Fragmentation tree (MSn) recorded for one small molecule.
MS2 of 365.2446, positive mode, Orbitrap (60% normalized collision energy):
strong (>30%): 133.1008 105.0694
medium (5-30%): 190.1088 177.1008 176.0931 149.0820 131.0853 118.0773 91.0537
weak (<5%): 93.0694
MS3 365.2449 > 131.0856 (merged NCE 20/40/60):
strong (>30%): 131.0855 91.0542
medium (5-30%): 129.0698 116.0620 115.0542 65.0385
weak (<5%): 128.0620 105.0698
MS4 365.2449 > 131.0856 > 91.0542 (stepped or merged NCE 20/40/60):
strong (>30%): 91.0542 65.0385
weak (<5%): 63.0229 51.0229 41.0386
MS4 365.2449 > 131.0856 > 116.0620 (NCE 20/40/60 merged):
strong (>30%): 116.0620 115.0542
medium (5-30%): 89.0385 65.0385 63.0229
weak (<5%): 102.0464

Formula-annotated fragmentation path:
C21H29N6+ -(C11H18N6)-> C10H11+ -(C3H4)-> C7H7+
C21H29N6+ -(C11H18N6)-> C10H11+ -(CH3)-> C9H8+
Ionization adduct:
[M+H]+
Which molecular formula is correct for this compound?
C21H28N6
What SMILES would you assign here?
CCc1nnc2cc(N3CCN(Cc4ccc(C(C)C)cc4)CC3)cnn12
